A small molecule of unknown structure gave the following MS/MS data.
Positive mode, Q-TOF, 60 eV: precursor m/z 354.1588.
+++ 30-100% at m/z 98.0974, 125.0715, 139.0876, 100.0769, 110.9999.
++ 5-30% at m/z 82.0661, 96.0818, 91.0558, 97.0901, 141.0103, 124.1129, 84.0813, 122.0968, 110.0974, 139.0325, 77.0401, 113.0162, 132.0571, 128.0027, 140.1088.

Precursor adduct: [M+H]+. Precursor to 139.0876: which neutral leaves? C10H14ClNO2. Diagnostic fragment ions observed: 84.0813 = tetrahydropyridinium (piperidine type). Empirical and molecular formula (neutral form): C17H24ClN3O3. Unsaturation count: 7. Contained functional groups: alcohol, tertiary amine, urea, benzene ring, piperidine, aryl chloride. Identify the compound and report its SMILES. c1cc(Cl)ccc1OCC(O)CN1CCC(N2CCNC2=O)CC1.
